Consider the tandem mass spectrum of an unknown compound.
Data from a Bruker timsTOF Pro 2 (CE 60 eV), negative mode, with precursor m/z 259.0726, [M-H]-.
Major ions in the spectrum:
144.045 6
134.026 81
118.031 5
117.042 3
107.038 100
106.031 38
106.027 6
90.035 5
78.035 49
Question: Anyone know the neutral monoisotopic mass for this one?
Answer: 260.0797
Question: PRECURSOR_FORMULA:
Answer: C13H11N2O4-
Question: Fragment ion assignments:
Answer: 134.026 C7H4NO2-; 118.031 C7H4NO-; 107.038 C6H5NO-; 106.031 C6H4NO-; 90.035 C6H4N-; 78.035 C5H4N-
Question: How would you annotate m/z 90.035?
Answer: C6H4N-
Question: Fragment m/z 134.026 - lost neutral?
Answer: C6H7NO2
Question: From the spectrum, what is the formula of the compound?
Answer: C13H12N2O4
Question: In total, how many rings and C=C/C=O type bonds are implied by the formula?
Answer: 9
Question: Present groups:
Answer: amide; benzene ring; furan
Question: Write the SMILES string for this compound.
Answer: c1cc(C(=O)Nc2ccc(OCC(N)=O)cc2)co1
